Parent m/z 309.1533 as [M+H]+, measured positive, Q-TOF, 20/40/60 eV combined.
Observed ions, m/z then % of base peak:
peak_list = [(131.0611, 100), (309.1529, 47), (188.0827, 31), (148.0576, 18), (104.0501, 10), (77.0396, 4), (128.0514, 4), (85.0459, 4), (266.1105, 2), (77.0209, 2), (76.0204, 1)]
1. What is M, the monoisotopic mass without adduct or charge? 308.1449
2. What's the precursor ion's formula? C15H19F2N4O+
3. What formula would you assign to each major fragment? 188.0827 C10H10N3O+; 148.0576 C6H8F2NO+; 131.0611 C5H8FN2O+; 128.0514 C6H7FNO+; 85.0459 C5H6F+
4. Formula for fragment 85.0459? C5H6F+
5. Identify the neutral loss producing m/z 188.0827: C5H9F2N
6. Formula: C15H18F2N4O
7. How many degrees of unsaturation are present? 8
8. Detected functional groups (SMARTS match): urea; benzene ring; piperidine; imidazole
9. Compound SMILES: CN(Cc1nc2ccccc2[nH]1)C(=O)N1CCC(F)(F)CC1
